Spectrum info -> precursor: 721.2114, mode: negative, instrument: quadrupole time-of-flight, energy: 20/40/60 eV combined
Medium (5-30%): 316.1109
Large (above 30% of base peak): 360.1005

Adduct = [2M-H]-
Formula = C19H20ClNO4
Smiles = CCN(Cc1ccc(C(=O)O)c(Cl)c1)CC1COc2ccccc2O1
